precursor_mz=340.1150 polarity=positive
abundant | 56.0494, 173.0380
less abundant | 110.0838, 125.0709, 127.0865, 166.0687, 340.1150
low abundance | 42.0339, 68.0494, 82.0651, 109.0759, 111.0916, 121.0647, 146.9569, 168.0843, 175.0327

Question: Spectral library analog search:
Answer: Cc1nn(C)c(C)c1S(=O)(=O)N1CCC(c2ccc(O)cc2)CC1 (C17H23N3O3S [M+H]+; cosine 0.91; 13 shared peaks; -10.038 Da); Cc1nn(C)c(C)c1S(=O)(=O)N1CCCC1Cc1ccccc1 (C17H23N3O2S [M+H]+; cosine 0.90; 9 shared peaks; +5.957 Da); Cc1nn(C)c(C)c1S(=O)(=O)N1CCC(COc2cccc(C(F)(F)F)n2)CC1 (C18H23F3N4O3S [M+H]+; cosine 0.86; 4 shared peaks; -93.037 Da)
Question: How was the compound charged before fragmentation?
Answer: [M+H]+
Question: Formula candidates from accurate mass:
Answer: C9H20F3N3O5S (+0.4 ppm), C15H21N3O2S2 (+0.6 ppm), C20H18FNOS (-4.7 ppm); 37 CHNOPSFCl formulas within 5 ppm
Question: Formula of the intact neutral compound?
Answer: C15H21N3O2S2
Question: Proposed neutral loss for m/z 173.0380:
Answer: C9H13NS
Question: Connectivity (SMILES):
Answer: Cc1nn(C)c(C)c1S(=O)(=O)N1CCC(c2ccsc2)CC1
Question: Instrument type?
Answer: Orbitrap ID-X
Question: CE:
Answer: NCE 45
